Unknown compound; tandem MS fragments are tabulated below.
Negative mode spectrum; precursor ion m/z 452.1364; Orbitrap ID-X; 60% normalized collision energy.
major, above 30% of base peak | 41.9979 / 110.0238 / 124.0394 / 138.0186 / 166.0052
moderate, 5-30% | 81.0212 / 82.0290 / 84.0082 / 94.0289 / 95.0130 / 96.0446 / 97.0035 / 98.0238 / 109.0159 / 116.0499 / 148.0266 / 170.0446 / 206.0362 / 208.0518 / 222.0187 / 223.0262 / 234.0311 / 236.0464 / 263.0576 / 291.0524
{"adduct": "[M-H]-", "precursor_ion": "C24H23ClN3O4-", "fragments": "291.0524 C14H12ClN2O3-, 166.0052 C8H5ClNO-, 124.0394 C6H6NO2-, 110.0238 C5H4NO2-, 96.0446 C5H6NO-, 95.0130 C5H3O2-, 84.0082 C3H2NO2-, 41.9979 CNO-", "formula": "C24H24ClN3O4", "groups": "ester, amide, lactam, methoxy, benzene ring, indole, aryl chloride", "smiles": "COC(=O)C(Cc1c[nH]c2ccccc12)NC(=O)C1CC(=O)N(Cc2ccc(Cl)cc2)C1"}
